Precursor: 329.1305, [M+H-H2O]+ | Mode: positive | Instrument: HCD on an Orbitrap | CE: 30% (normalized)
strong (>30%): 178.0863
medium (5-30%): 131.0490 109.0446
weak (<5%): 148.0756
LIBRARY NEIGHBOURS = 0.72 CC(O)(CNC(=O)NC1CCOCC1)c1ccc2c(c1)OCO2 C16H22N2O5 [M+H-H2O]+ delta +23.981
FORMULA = C18H19FN2O4
FRAGMENTS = 178.0863 C10H12NO2+, 131.0490 C9H7O+, 109.0446 C7H6F+
DIAGNOSTIC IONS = 109.0446 = fluorobenzyl
SMILES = CC(O)(CNC(=O)NCc1ccc(F)cc1)c1ccc2c(c1)OCO2
